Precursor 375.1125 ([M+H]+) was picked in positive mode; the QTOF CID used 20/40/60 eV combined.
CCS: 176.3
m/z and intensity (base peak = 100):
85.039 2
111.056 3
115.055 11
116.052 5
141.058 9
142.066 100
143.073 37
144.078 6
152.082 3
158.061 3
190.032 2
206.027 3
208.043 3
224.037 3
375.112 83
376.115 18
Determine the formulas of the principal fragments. 206.027 C10H8NO2S+; 152.082 C7H10N3O+; 142.066 C10H8N+
Neutral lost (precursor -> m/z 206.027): C7H11N3O2
MolecularFormula: C17H18N4O4S
IHD? 11
Molecular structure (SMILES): Cc1nnc(C2CN(S(=O)(=O)c3ccc(C)c4ncccc34)CCO2)o1
